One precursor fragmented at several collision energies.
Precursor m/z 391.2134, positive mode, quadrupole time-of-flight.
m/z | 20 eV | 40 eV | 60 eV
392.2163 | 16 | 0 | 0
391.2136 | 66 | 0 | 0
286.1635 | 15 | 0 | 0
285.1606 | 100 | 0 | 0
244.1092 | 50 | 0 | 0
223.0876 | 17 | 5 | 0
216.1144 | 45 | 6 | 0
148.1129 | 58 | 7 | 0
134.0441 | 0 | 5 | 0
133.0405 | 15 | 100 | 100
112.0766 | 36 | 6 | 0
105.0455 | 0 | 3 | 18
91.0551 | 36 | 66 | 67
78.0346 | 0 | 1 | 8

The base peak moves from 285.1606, C17H21N2O2+, at the lowest energy to 133.0405, C7H5N2O+, at the highest.
- Which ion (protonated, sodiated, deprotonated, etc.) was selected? [M+H]+
- Assign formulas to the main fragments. 285.1606 C17H21N2O2+, 244.1092 C13H14N3O2+, 223.0876 C14H11N2O+, 216.1144 C12H14N3O+, 148.1129 C10H14N+, 133.0405 C7H5N2O+, 112.0766 C6H10NO+, 105.0455 C6H5N2+
- Anyone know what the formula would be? C23H26N4O2
- What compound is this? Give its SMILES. Cn1cc(C#N)cc1C(=O)N1CCC(C(=O)N(Cc2ccccc2)C2CC2)CC1
- Proper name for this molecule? N-benzyl-1-(4-cyano-1-methyl-1H-pyrrole-2-carbonyl)-N-cyclopropylpiperidine-4-carboxamide
